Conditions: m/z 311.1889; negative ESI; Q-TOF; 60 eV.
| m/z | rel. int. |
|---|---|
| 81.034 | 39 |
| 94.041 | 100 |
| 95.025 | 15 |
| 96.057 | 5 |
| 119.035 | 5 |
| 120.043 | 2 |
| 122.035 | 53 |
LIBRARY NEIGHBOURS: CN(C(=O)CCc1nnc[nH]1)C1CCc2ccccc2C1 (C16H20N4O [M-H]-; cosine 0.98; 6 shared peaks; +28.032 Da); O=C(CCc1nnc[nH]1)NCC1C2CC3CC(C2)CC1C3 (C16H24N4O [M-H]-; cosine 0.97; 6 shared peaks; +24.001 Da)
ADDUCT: [M-H]-
FORMULA: C18H24N4O
PRECURSOR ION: C18H23N4O-
FRAGMENTS: 122.035 C5H4N3O-, 119.035 C5H3N4-, 96.057 C4H6N3-, 94.041 C4H4N3-, 81.034 C5H5O-
NAME: N-propyl-N-(1,2,3,4-tetrahydronaphthalen-2-yl)-3-(4H-1,2,4-triazol-3-yl)propanamide
SMILES: CCCN(C(=O)CCc1nnc[nH]1)C1CCc2ccccc2C1
